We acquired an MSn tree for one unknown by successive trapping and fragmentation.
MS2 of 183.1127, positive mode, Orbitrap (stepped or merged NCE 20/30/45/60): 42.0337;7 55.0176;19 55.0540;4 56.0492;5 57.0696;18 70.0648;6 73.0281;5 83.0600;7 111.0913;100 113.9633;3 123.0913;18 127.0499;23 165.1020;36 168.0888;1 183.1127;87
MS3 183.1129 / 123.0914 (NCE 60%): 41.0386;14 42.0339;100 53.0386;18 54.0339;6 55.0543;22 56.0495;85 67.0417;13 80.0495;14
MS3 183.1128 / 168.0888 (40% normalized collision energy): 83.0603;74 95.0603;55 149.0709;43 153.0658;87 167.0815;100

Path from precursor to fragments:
C9H15N2O2+, minus C2H4O2 gives C7H11N2+
C9H15N2O2+, minus CH3 gives C8H12N2O2+
Ion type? [M+H]+. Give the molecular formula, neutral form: C9H14N2O2. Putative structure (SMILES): Cc1nn(CCC(=O)O)c(C)c1C. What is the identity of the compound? 3-(3,4,5-trimethyl-1H-pyrazol-1-yl)propanoic acid.
